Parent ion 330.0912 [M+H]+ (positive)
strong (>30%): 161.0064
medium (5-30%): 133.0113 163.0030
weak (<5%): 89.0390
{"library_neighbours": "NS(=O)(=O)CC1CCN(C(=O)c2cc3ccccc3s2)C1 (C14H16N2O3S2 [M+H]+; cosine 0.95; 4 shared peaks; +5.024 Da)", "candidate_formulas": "C16H15N3O3S (+1.6 ppm), C13H16FN3O4S (-1.9 ppm), C15H17ClFNO4 (+2.8 ppm), C17H8FN7 (+4.3 ppm); 69 CHNOPSFCl formulas within 10 ppm", "formula": "C16H15N3O3S", "fragments": "161.0064 C9H5OS+; 133.0113 C8H5S+", "smiles": "Cc1noc(C2CC(O)CN2C(=O)c2cc3ccccc3s2)n1", "name": "(3R,5R)-1-(1-benzothiophene-2-carbonyl)-5-(3-methyl-1,2,4-oxadiazol-5-yl)pyrrolidin-3-ol", "instrument": "Bruker timsTOF Pro 2", "collision_energy": "40 eV", "ccs": "174.4"}
